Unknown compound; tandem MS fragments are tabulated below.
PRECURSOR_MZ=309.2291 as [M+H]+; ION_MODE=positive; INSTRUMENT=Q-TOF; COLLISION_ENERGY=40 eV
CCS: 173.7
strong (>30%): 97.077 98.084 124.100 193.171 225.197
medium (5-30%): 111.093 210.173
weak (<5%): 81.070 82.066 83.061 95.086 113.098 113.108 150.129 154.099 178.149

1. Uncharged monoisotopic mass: 308.2212
2. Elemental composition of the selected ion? C16H29N4O2+
3. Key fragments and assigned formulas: 225.197 C13H25N2O+, 193.171 C12H21N2+, 124.100 C7H12N2+, 98.084 C5H10N2+, 97.077 C5H9N2+
4. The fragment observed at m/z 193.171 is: C12H21N2+
5. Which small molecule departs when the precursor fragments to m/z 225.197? C3H4N2O
6. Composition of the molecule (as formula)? C16H28N4O2
7. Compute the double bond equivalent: 5
8. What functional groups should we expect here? methoxy, tertiary amine, piperazine
9. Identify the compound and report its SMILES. COC(CN1CCN(C)C(c2nc(C)no2)C1)C1CCCC1
10. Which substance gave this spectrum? 4-(2-cyclopentyl-2-methoxyethyl)-1-methyl-2-(3-methyl-1,2,4-oxadiazol-5-yl)piperazine
